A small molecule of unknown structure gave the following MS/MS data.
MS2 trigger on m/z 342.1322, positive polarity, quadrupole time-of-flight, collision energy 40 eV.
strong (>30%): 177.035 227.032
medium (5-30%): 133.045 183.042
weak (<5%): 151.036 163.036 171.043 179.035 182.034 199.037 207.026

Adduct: [M+H]+
Neutral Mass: 341.1239
Precursor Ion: C17H19F3NO3+
Fragments: 227.032 C11H6F3O2+; 199.037 C10H6F3O+; 183.042 C10H6F3+; 163.036 C7H6F3O+
Formula: C17H18F3NO3
Rdbe: 8
Smiles: O=C(NCC1CCCOC1)C1=Cc2ccccc2OC1C(F)(F)F
